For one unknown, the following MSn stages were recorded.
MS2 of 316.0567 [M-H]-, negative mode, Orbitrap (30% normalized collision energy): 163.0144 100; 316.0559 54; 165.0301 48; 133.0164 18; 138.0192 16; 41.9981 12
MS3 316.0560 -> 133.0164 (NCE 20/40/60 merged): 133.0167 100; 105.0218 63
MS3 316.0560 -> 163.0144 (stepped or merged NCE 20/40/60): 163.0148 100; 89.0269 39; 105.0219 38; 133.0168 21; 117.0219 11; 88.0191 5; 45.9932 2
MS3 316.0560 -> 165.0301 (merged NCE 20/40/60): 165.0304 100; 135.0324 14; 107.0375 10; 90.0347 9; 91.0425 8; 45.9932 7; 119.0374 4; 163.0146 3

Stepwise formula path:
C14H10N3O6- -(C7H7N2O4)-> C7H3NO2-
C14H10N3O6- -(C7H7NO3)-> C7H3N2O3-
C14H10N3O6- -(C7H5NO3)-> C7H5N2O3-
Formula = C14H11N3O6
Smiles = O=C(NN=Cc1ccc(O)c([N+](=O)[O-])c1)c1cc(O)cc(O)c1
Name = Neuraminidase-IN-1
